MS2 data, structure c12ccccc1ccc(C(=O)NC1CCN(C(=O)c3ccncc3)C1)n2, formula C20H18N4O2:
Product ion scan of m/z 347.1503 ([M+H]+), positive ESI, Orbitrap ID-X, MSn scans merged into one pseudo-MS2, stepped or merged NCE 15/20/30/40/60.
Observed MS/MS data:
70.0647, 12.8 "C4H8N+"
78.0335, 25.8 "C5H4N+"
106.0284, 46.6 "C6H4NO+"
128.0491, 27.8 "C9H6N+"
146.0597, 81.4 "C9H8NO+"
175.0866, 19.3 "C10H11N2O+"
196.0869, 21.1 "C12H10N3+"
347.1504, 100.0 "C20H19N4O2+"
